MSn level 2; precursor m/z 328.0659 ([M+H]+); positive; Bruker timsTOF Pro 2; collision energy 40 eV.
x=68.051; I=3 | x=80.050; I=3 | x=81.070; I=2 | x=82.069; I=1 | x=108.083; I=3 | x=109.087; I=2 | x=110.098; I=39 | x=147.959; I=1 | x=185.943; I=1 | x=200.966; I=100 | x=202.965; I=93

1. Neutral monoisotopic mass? 327.0582
2. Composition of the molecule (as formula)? C13H18BrN3O2
3. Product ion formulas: 200.966 C6H6BrN2O+, 110.098 C7H12N+, 80.050 C5H6N+
4. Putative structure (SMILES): CCc1n[nH]c(C(=O)N2CCC(O)(C3CC3)C2)c1Br
